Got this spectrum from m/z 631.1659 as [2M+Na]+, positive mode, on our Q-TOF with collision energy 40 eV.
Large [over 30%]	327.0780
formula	C15H16N2O3S
